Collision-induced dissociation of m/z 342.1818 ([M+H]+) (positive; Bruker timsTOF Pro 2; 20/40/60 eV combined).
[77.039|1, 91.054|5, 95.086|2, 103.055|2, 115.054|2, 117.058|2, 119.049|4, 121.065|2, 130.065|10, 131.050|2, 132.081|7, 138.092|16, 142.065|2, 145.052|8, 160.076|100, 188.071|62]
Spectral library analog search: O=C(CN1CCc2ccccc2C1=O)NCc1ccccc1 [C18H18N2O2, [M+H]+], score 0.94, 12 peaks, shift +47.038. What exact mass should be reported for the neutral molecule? 341.1739. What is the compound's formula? C19H23N3O3. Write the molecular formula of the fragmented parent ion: C19H24N3O3+. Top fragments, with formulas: 188.071 C11H10NO2+; 160.076 C10H10NO+; 145.052 C9H7NO+; 138.092 C8H12NO+; 130.065 C9H8N+. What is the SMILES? c1ccc2c(c1)C(=O)N(CC(=O)NC13CCCCC1NC(=O)C3)CC2.
